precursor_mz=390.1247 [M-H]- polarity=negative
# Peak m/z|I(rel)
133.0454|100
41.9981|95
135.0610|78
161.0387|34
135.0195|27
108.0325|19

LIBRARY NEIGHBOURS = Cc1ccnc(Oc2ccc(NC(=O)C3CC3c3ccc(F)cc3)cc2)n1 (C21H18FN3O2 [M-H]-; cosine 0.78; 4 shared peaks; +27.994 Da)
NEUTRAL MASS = 391.1332
CANDIDATE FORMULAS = C12H16F3N9O3 (-2.2 ppm), C15H26N3O5PS (-2.8 ppm), C22H18FN3O3 (-3.2 ppm), C13H25F3N3O3PS (+3.4 ppm), C18H14FN9O (+3.7 ppm); 66 CHNOPSFCl formulas within 5 ppm
FORMULA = C22H18FN3O3
DIAGNOSTIC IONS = 41.9981 = cyanate
GROUPS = amide, benzene ring, pyridine, aryl fluoride
SMILES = NC(=O)c1cccc(Oc2ccc(NC(=O)C3CC3c3ccc(F)cc3)cn2)c1
INSTRUMENT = Orbitrap ID-X
COLLISION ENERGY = NCE 60
